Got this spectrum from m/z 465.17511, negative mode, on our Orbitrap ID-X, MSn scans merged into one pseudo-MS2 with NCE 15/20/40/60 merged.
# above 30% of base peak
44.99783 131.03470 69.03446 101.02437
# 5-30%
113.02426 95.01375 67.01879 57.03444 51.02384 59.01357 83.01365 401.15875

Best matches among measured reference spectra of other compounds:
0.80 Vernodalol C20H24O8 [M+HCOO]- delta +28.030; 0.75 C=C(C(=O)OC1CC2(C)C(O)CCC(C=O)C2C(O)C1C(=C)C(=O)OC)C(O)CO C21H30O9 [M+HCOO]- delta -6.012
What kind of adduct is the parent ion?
[M+HCOO]-
What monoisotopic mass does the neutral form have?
420.1784
Candidate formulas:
C18H36Cl2FO3P (+1.4 ppm), C26H28O3S (+2.4 ppm), C16H32ClF2N2O4P (+3.0 ppm), C22H28O8 (-3.6 ppm), C14H30ClFN4O7 (-4.3 ppm); 78 CHNOPSFCl formulas within 5 ppm
Suggest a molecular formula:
C22H28O8
What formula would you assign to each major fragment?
131.03470 C5H7O4-; 69.03446 C4H5O-; 44.99783 CHO2-
Any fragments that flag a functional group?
59.01357 = acetate or sugar cross-ring ion
Based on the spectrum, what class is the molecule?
Prenol lipids
Give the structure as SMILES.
CC1=CCC(OC(C)=O)C(C)=CC2OC(=O)C(=C)C2C(OC(=O)C(=CCO)CO)C1
